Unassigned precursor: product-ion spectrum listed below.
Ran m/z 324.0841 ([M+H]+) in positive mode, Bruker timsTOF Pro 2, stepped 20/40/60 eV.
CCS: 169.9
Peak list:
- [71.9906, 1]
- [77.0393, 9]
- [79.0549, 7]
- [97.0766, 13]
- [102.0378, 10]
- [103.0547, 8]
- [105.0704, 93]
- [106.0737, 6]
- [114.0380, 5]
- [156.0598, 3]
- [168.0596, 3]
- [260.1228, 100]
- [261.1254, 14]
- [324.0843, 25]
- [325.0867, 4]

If [M+H]+ is correct, the neutral compound is 324.0841 - 1.0073 = 323.0768 Da.
How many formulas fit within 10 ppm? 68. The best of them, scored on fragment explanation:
C11H18FN3O3S2 -1.7 ppm, 57%
C14H17N3O2S2 +1.9 ppm, 93%
C13H19ClFNO3S +3.1 ppm, 86%
C12H19FNO4PS +3.7 ppm, 86%
Going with C14H17N3O2S2 here - most fragments fit it, +1.9 ppm off, RDBE 8.
Fragment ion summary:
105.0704 C8H9+, loss of C6H9N3O2S2
103.0547 C8H7+, loss of C6H11N3O2S2
79.0549 C6H7+, loss of C8H11N3O2S2
77.0393 C6H5+, loss of C8H13N3O2S2; phenyl
Each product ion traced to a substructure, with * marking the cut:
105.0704 *Cc1ccccc1C
103.0547 *Cc1ccccc1C
79.0549 *c1ccccc1*
77.0393 *c1ccccc1*
Conclusion: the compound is Cc1ccccc1CS(=O)(=O)c1nnc(N2CCCC2)s1, formula C14H17N3O2S2.
